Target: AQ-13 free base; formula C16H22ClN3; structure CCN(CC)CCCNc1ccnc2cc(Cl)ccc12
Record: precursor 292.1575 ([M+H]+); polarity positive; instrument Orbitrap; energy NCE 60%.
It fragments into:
idx,mass/charge,INTENSITY (%),Ion
1,86.096,100,C5H12N+
2,164.026,25,C9H7ClN+
3,191.037,24,C10H8ClN2+
4,114.128,20,C7H16N+
5,58.065,11,C3H8N+
6,219.069,9,C12H12ClN2+
7,156.068,7,C10H8N2+
8,155.060,2,C10H7N2+
